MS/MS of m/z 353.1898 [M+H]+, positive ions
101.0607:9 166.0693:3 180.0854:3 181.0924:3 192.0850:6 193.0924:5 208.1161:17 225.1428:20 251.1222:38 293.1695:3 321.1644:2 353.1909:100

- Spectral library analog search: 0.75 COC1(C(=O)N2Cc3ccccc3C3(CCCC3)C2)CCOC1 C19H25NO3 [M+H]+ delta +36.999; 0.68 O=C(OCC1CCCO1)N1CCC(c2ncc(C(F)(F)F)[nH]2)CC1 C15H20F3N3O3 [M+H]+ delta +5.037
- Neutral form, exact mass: 352.1821
- Predicted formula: C18H28N2O3S
- What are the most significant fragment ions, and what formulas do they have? 251.1222 C13H19N2OS+; 225.1428 C12H21N2S+; 208.1161 C12H18NS+
- Can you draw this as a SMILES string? COC1(C(=O)N2CCC(c3nc(C(C)(C)C)cs3)CC2)CCOC1
- Which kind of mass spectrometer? Bruker timsTOF Pro 2
- CE: 20/40/60 eV combined
- Collision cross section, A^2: 177.2
